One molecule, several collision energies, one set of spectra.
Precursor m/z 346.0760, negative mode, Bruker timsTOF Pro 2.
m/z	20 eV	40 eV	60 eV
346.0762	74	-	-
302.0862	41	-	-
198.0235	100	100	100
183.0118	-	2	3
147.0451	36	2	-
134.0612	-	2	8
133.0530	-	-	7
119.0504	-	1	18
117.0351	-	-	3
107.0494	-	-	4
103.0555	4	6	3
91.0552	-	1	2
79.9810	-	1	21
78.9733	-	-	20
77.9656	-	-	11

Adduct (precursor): [M-H]-. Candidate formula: C17H17NO5S. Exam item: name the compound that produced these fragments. 2-[2-(2,3-dihydro-1-benzofuran-5-sulfonamido)ethyl]benzoic acid. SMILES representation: c1c(S(=O)(=O)NCCc2ccccc2C(=O)O)ccc2c1CCO2.
